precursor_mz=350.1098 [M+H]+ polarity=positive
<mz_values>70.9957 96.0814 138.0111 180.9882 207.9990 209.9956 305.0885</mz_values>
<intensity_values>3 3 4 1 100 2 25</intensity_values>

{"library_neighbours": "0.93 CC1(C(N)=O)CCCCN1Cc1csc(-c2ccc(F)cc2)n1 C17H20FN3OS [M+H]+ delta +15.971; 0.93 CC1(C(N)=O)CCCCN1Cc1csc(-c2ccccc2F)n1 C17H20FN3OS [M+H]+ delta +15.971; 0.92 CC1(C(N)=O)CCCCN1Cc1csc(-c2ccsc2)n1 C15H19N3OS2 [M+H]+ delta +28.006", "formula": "C17H20ClN3OS", "fragments": "305.0885 C16H18ClN2S+, 207.9990 C10H7ClNS+", "smiles": "CC1(C(N)=O)CCCCN1Cc1csc(-c2ccc(Cl)cc2)n1", "name": "1-{[2-(4-chlorophenyl)-1,3-thiazol-4-yl]methyl}-2-methylpiperidine-2-carboxamide", "instrument": "Bruker timsTOF Pro 2", "collision_energy": "40 eV", "ccs": "183.3"}
